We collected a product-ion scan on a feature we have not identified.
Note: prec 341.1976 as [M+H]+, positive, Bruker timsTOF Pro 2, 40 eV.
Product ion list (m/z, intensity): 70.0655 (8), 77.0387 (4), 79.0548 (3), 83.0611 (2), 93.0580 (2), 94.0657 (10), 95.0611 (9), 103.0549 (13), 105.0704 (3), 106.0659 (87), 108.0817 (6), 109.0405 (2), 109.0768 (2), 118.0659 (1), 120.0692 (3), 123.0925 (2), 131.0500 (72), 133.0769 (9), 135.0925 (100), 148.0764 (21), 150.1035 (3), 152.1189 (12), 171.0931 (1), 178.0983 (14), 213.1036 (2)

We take [M+H]+, so the intact neutral weighs 341.1976 - 1.0073 = 340.1903 Da.
Formula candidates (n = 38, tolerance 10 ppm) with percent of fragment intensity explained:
C19H24N4O2 +1.2 ppm, 100%
C16H25FN4O3 -2.2 ppm, 99%
C12H21FN10O +5.7 ppm, 100%
Result: C19H24N4O2 (+1.2 ppm, RDBE 10). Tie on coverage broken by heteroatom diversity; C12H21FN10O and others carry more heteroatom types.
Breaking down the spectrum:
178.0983 C9H12N3O+, loss of C10H13NO
152.1189 C8H14N3+, loss of C11H11NO2
148.0764 C9H10NO+, loss of C10H15N3O
135.0925 C8H11N2+, loss of C11H14N2O2
131.0500 C9H7O+, loss of C10H18N4O
106.0659 C7H8N+, loss of C12H17N3O2
103.0549 C8H7+, loss of C11H18N4O2
95.0611 C5H7N2+, loss of C14H18N2O2
94.0657 C6H8N+, loss of C13H17N3O2
Explained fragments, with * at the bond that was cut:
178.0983 *C(=O)N1CCCC1c1cnn(C)c1
152.1189 *N1CCCC1c1cnn(C)c1
148.0764 *C(NC(C)=O)c1ccccc1
135.0925 *CCCC(*)c1cnn(C)c1
Everything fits CC(=O)NC(CC(=O)N1CCCC1c1cnn(C)c1)c1ccccc1, a C19H24N4O2 molecule.
